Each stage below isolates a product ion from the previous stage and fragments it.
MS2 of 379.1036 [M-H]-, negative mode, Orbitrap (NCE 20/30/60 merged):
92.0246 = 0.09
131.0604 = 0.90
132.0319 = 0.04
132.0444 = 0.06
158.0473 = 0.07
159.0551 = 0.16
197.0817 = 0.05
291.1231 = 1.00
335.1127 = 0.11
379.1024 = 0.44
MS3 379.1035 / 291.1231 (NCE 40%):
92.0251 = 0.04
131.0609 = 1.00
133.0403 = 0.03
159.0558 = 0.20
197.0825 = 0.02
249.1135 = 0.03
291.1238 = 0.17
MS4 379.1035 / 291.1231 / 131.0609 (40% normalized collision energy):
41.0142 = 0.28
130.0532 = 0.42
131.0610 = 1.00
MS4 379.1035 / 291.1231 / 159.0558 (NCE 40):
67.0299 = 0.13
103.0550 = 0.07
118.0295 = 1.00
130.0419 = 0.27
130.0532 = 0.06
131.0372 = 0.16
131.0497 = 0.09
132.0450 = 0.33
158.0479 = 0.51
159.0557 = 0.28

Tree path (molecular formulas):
C19H15N4O5-, minus C2O4 gives C17H15N4O-
FORMULA	C19H16N4O5
SMILES	O=C(O)Cc1ccc(Nc2nccc(Nc3ccc(O)c(C(=O)O)c3)n2)cc1
